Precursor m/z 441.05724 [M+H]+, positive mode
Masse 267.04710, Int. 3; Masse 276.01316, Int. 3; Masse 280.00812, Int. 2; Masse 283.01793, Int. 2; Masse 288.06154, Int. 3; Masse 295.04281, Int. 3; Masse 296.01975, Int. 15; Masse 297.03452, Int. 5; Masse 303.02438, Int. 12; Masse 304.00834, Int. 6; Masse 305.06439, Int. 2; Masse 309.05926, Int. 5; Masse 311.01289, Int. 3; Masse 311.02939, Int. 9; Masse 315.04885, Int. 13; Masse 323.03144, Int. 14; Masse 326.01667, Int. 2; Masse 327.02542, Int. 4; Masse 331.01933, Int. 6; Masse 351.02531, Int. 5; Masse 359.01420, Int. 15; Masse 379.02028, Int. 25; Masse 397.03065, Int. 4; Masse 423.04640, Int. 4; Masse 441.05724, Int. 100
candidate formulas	C18H12ClF3N4O4 (+0.1 ppm), C15H15F3N2O8S (-0.4 ppm), C23H17ClO5S (+3.3 ppm); 182 CHNOPSFCl formulas within 5 ppm
formula	C18H12ClF3N4O4
smiles	c1(N2CC(O)C2)c(F)cc2c(=O)c(C(=O)O)cn(-c3nc(N)c(F)cc3F)c2c1Cl
name	Delafloxacin
instrument	Orbitrap ID-X, MSn scans merged into one pseudo-MS2
collision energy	merged NCE 15/20/40/45/60
